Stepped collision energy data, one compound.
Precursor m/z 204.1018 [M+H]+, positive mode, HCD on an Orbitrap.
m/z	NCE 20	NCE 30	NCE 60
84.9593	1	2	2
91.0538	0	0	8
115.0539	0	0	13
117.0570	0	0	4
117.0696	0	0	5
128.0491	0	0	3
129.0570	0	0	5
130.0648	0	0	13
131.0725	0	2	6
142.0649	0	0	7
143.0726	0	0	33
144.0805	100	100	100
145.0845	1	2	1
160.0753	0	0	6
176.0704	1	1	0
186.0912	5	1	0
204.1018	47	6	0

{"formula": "C12H13NO2", "smiles": "Cc1ccc2c(ccn2CCC(=O)O)c1", "name": "3-(5-methyl-1H-indol-1-yl)propanoic acid"}
